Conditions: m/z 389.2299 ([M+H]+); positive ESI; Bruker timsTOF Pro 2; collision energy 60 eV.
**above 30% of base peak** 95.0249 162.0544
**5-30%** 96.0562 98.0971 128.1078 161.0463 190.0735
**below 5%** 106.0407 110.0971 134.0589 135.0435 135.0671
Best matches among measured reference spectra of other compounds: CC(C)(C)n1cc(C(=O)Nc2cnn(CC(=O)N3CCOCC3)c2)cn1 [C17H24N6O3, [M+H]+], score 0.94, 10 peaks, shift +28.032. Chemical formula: C19H28N6O3. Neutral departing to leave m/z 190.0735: C11H21NO2. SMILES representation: CC1CN(C(=O)Cn2cc(NC(=O)c3cnn(C(C)(C)C)c3)cn2)CC(C)O1.
